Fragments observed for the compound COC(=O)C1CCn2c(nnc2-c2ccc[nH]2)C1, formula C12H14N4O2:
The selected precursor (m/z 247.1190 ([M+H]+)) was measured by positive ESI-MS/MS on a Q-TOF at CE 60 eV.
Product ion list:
78.034 192
79.042 72
80.037 50
80.050 123
81.045 192
92.037 131
92.050 127
93.045 999
95.061 102
107.048 176
108.056 62
117.058 60
119.060 63
147.067 36
148.075 116
161.082 36
172.076 35
185.083 62
187.098 261
